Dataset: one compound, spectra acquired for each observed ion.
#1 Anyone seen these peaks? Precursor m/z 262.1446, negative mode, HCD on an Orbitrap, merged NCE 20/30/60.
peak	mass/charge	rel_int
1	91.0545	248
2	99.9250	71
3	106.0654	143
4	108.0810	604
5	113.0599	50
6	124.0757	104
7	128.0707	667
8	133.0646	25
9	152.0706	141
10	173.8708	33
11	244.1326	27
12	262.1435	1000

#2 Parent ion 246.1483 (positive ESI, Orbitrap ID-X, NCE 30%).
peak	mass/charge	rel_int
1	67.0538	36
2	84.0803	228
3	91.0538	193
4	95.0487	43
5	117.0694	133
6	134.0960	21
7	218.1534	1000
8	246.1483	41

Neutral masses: 263.1519 from 262.1446 as [M-H]-, 263.1516 from 246.1483 as [M+H-H2O]+.
Formula: C15H21NO3
Fragments: from the [M+H-H2O]+ precursor, 218.1534 C14H20NO+; 117.0694 C9H9+; 95.0487 C6H7O+; 91.0538 C7H7+; 84.0803 C5H10N+
Smiles: O=C(O)C1(NC(CO)Cc2ccccc2)CCCC1
